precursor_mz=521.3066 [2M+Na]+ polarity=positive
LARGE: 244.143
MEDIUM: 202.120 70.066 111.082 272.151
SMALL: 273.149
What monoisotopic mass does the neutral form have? 249.1590
Assigned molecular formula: C12H19N5O
What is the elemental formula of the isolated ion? C24H38N10NaO2+
Structurally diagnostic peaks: 70.066 = pyrrolinium (proline/pyrrolidine immonium)
Which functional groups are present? amide, pyrrolidine
Identify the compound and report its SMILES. CC1(C)CC(C(=O)N2CCCC2c2nnn[nH]2)C1
Instrument: Bruker timsTOF Pro 2
Which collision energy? 60 eV
CCS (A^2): 230.0
